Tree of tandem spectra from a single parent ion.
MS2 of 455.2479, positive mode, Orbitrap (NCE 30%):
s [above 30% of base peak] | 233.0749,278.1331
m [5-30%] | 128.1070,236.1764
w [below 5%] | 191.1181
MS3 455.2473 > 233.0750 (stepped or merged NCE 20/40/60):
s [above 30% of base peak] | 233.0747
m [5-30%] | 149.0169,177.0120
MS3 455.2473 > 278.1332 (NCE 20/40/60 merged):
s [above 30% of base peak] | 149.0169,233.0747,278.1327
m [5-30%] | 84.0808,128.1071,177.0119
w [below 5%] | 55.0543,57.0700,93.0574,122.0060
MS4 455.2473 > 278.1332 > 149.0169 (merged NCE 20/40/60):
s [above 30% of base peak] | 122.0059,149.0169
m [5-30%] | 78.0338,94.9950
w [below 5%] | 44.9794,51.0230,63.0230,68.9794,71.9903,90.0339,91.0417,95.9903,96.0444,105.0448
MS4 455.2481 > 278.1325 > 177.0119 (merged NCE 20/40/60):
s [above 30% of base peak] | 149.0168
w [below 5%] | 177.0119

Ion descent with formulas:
C25H35N4O2S+ -(C13H22N2O)-> C12H13N2OS+
C25H35N4O2S+ -(C11H15NO)-> C14H20N3OS+ -(C7H15NO)-> C7H5N2S+
C25H35N4O2S+ -(C11H15NO)-> C14H20N3OS+ -(C6H15N)-> C8H5N2OS+
{"adduct": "[M+H]+", "formula": "C25H34N4O2S", "smiles": "C(CCCN(C)C)C(=O)Nc1ccc(NC(=S)NC(=O)c2ccc(C(C)(C)C)cc2)cc1", "name": "Tenovin-6"}
